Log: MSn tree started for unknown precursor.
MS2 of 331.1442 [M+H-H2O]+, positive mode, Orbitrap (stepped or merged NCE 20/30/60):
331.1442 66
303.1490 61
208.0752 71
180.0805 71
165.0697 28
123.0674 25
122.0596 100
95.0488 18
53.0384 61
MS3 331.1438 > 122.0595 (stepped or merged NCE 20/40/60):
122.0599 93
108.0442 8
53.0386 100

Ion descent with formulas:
C21H19N2O2+ -(C14H11NO)-> C7H8NO+
Predicted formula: C21H20N2O3. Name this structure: N'-(3-ethoxybenzylidene)-2-(2-naphthyloxy)acetohydrazide. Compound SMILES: CCOc1cccc(C=NNC(=O)COc2ccc3ccccc3c2)c1.
